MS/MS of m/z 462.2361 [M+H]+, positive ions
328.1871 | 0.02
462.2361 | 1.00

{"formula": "C28H29F2N3O", "precursor_ion": "C28H30F2N3O+", "smiles": "c12ccccc1n(C1CCN(CCCC(c3ccc(F)cc3)c3ccc(F)cc3)CC1)c(=O)[nH]2", "name": "pimozide", "instrument": "Orbitrap ID-X", "collision_energy": "20% (normalized)"}
